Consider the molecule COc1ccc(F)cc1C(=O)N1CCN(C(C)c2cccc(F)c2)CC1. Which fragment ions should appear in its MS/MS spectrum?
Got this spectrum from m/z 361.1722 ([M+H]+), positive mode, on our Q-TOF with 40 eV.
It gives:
+++ [> 30 %]: 123.0611	153.0353 [C8H6FO2+]
++ [5–30 %]: 103.0550
+ [≤ 5 %]: 77.0397	95.0301
CCS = 184.4
